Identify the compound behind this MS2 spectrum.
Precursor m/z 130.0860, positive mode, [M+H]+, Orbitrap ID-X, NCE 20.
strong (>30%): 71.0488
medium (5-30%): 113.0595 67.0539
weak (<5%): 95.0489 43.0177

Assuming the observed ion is [M+H]+, M is 130.0860 - 1.0073 = 129.0787 Da.
Which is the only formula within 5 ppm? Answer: C6H11NO2 (-2.0 ppm, RDBE 2).
Major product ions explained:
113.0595 C6H9O2+, loss of ammonia (H3N)
71.0488 C4H7O+, loss of C2H5NO
67.0539 C5H7+, loss of CH5NO2
Bond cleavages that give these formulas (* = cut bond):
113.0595 *C(C=C)CCC(=O)O
67.0539 *CCC(*)C=C
So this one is vigabatrin, C6H11NO2, with SMILES C=CC(N)CCC(=O)O.
Class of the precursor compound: Carboxylic acids and derivatives / Amino acids, peptides, and analogues
